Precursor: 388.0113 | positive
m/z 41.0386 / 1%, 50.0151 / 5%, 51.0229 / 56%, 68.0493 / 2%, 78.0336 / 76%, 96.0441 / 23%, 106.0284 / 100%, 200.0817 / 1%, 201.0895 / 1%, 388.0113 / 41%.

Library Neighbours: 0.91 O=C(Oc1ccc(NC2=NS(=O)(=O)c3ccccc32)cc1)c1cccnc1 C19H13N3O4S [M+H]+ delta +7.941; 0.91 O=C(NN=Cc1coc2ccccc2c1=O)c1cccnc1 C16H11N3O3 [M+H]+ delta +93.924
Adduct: [M+H]+
Neutral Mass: 387.0041
Formula: C17H14BrN3OS
Class: Aryl thioethers
Smiles: Cc1nn(C(=O)c2cccnc2)c(C)c1Sc1ccc(Br)cc1
Instrument: Orbitrap ID-X, MSn scans merged into one pseudo-MS2
Collision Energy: stepped or merged NCE 20/40/45/60
